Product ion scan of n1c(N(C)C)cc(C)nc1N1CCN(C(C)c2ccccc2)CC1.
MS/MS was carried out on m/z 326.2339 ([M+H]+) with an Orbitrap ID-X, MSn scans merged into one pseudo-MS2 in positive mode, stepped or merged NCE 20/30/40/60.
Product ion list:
Product m/z | 51.0229 | 70.0650 | 77.0385 | 79.0541 | 95.0491 | 95.0603 | 105.0698 | 107.0603 | 109.0759 | 136.0868 | 153.1134 | 179.1291 | 220.1557 | 222.1713 | 326.2339
RA | 15 | 9 | 15 | 10 | 8 | 8 | 66 | 9 | 8 | 7 | 18 | 100 | 12 | 99 | 58
ion | C4H3+ | C4H8N+ | C6H5+ | C6H7+ | - | C5H7N2+ | C8H9+ | C6H7N2+ | C6H9N2+ | C7H10N3+ | C7H13N4+ | C9H15N4+ | C11H18N5+ | C11H20N5+ | C19H28N5+
